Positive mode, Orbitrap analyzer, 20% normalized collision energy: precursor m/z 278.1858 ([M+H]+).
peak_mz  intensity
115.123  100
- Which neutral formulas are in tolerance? C10H24ClN7 (+1.3 ppm), C15H23N3O2 (-1.8 ppm), C8H20FN9O (+3.7 ppm); 4 CHNOPSFCl formulas within 5 ppm
- Top-ranked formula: C15H23N3O2
- Main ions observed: 115.123 C6H15N2+
- In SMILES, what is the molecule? CCN1CCN(C(=O)NCCc2ccc(O)cc2)CC1
